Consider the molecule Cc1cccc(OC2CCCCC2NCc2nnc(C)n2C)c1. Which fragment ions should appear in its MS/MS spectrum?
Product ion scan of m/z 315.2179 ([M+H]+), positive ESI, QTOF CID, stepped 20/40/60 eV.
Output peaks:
No.	mass	Relative intensity	label
1	79.0542	6	C6H7+
2	81.0699	18	C6H9+
3	91.0545	2	C7H7+
4	98.0714	100	C4H8N3+
5	110.0967	13	C7H12N+
6	121.0653	3	C8H9O+
7	218.1545	28	C14H20NO+
8	315.2181	23	C18H27N4O+
Collision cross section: 177.9
